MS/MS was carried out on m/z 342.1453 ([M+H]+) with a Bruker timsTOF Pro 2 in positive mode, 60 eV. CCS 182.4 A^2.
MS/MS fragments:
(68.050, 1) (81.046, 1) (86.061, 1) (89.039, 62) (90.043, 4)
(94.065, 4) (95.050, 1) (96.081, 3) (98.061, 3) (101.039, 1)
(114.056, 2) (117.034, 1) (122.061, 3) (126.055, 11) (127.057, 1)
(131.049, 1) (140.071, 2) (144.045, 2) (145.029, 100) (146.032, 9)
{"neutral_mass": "341.1376", "fragments": "145.029 C9H5O2+, 126.055 C6H8NO2+, 89.039 C7H5+", "formula": "C18H19N3O4", "rdbe": "11", "groups": "amide, lactam, benzene ring, furan", "smiles": "CNC(=O)C1CC(=O)N(C2CN(C(=O)c3cc4ccccc4o3)C2)C1"}
